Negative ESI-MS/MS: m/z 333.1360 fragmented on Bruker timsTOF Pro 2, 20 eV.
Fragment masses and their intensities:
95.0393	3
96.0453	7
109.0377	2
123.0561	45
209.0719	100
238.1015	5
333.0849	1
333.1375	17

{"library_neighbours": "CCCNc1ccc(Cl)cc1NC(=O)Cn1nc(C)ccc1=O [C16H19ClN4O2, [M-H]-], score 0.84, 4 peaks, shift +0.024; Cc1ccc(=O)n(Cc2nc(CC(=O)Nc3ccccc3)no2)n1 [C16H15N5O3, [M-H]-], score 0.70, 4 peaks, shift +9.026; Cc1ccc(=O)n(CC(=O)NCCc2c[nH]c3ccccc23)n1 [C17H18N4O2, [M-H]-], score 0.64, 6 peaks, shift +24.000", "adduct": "[M-H]-", "candidate_formulas": "C19H18N4O2 (+0.9 ppm), C19H26OS2 (+2.3 ppm), C11H22N6O4S (+2.8 ppm), C9H24F2N6OS2 (+3.5 ppm); 56 CHNOPSFCl formulas within 10 ppm", "formula": "C19H18N4O2", "rdbe": "13", "groups": "amide; aniline nitrogen; benzene ring", "smiles": "N(C(=O)Cn1nc(C)ccc1=O)c1ccccc1Nc1ccccc1", "name": "2-(3-methyl-6-oxo-1,6-dihydropyridazin-1-yl)-N-[2-(phenylamino)phenyl]acetamide"}
